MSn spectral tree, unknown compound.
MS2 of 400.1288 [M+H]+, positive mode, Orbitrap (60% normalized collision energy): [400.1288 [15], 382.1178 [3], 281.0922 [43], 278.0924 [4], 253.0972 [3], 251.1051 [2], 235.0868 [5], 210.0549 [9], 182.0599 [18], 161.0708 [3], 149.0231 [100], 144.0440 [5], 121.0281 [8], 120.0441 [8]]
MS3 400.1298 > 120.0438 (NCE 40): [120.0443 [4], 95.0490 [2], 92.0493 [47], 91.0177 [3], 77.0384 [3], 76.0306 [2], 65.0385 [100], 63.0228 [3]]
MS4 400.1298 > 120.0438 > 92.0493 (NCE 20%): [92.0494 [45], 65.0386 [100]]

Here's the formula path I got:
C23H18N3O4+ -(C16H12N2O3)-> C7H6NO+ -(CO)-> C6H6N+
Question: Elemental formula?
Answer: C23H17N3O4
Question: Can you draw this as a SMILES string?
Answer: c1ccc(-n2c(C)nc3ccccc3c2=O)cc1NC(=O)c1ccc2c(c1)OCO2
